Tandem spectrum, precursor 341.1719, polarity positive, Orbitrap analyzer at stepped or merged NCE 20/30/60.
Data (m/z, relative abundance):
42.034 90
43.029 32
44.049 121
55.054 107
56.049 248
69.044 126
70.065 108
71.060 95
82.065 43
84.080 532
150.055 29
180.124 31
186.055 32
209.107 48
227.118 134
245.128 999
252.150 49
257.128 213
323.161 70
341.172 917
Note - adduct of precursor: [M+H]+. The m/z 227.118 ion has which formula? C14H15N2O+. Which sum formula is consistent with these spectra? C17H20N6O2. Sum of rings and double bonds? 11. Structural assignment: Cn1nnc(CN2CCC(c3c[nH]c4ccc(C(=O)O)cc34)CC2)n1.
